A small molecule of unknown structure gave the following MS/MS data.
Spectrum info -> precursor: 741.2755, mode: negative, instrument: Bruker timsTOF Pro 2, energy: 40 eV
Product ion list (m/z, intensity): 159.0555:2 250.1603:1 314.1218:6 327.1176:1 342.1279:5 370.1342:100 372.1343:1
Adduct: [2M-H]-. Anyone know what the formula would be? C18H21N5O2S. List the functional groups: aniline nitrogen; sulfonamide; benzene ring. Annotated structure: Cc1c(C)c(C)c(S(=O)(=O)Nc2cccc(-c3nnn[nH]3)c2)c(C)c1C.
